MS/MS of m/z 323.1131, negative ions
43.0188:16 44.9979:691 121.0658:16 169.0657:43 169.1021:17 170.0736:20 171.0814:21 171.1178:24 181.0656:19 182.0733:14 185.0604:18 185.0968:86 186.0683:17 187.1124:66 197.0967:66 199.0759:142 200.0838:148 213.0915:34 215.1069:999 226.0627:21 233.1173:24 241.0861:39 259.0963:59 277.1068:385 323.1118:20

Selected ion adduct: [M+HCOO]-
What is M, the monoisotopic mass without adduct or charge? 278.1154
Possible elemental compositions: C13H20F2O2S (-1.1 ppm), C9H19N4O4P (+1.8 ppm), C15H18O5 (-1.9 ppm); 11 CHNOPSFCl formulas within 5 ppm
Which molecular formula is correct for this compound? C15H18O5
Molecule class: Gamma butyrolactones
Structural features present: lactone, ketone, alcohol
State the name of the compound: 11beta,13-Dihydrolactucin
Annotated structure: C(O)C1=CC(=O)C2=C(C)CC(O)C3C(C)C(=O)OC3C12
Most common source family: Asteraceae
MS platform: Orbitrap ID-X, MSn scans merged into one pseudo-MS2
Collision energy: NCE 15/20/40/60 merged
